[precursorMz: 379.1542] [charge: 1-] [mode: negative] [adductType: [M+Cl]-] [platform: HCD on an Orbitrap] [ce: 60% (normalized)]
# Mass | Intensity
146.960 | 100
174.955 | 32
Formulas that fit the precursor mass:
C18H24N4O3 (-0.1 ppm), C17H32Cl2F2 (-0.3 ppm), C14H28F3N2O2P (+2.2 ppm), C13H24F4N4O2 (+3.7 ppm), C15H31ClF2N2S (-4.8 ppm); 24 CHNOPSFCl formulas within 5 ppm
What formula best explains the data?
C18H24N4O3
Can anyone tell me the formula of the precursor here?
C18H24ClN4O3-
Suggested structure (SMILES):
CCc1noc2nc(C)n(CC(=O)NCCC3=CCCCC3)c(=O)c12
